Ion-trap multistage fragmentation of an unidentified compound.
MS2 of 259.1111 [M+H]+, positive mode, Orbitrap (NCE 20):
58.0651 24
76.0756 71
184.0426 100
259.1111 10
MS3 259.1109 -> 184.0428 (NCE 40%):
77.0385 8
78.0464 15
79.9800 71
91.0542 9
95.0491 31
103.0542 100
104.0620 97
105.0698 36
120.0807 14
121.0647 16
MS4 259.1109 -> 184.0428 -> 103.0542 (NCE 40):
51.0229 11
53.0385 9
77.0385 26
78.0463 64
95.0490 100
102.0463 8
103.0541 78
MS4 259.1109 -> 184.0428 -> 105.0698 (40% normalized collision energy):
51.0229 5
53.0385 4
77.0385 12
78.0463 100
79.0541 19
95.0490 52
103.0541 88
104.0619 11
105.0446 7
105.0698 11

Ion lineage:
C11H19N2O3S+ -(C3H9NO)-> C8H10NO2S+ -(H3NO2S)-> C8H7+
C11H19N2O3S+ -(C3H9NO)-> C8H10NO2S+ -(HNO2S)-> C8H9+
{"formula": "C11H18N2O3S", "smiles": "CC(O)CNC(C)c1cccc(S(N)(=O)=O)c1"}
